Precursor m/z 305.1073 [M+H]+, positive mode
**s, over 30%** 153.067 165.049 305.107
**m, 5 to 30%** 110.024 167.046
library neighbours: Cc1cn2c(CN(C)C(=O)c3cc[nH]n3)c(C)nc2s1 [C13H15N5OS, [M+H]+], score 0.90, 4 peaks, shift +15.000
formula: C14H16N4O2S
fragments: 165.049 C8H9N2S+; 153.067 C7H9N2O2+; 110.024 C5H4NO2+
smiles: Cc1cn2c(CN(C)C(=O)c3ncoc3C)c(C)nc2s1
name: N-({2,6-dimethylimidazo[2,1-b][1,3]thiazol-5-yl}methyl)-N,5-dimethyl-1,3-oxazole-4-carboxamide
instrument: Bruker timsTOF Pro 2
collision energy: 20 eV
ccs: 168.3
